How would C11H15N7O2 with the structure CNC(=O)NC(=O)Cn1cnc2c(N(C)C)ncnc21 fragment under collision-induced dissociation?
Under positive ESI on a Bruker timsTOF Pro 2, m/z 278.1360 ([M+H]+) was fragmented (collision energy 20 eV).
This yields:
large, over 30% at m/z 221.1153 / 247.0944.
medium, 5 to 30% at m/z 222.1128.
small, up to 5% at m/z 164.0937 / 204.0889 / 278.1368.
